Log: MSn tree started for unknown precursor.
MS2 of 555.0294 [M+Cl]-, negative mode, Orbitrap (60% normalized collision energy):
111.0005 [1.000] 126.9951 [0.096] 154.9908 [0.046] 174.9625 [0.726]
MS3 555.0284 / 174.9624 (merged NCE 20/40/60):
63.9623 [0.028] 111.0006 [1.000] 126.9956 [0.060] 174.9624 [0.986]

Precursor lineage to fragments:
C20H17Cl2F4N4O4S-, minus C14H13ClF4N4O2 gives C6H4ClO2S-
{"formula": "C20H17ClF4N4O4S", "name": "Avagacestat", "smiles": "NC(=O)C(CCC(F)(F)F)N(Cc1ccc(-c2ncon2)cc1F)S(=O)(=O)c1ccc(Cl)cc1"}
